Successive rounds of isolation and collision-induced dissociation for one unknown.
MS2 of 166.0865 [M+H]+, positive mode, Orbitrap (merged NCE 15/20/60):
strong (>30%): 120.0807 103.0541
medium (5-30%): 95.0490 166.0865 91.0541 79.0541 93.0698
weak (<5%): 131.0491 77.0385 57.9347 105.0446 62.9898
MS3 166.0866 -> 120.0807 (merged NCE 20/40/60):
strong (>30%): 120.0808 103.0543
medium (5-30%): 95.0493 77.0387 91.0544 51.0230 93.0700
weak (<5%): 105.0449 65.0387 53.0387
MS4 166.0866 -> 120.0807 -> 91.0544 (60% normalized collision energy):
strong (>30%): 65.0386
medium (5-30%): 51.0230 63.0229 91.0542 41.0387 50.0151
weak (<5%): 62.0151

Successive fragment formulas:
C9H12NO2+ -(CH2O2)-> C8H10N+ -(CH3N)-> C7H7+
Q: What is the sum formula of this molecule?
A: C9H11NO2
Q: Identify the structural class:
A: Amino acids, peptides, and analogues
Q: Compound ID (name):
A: phenylalanine
Q: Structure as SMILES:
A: NC(Cc1ccccc1)C(=O)O
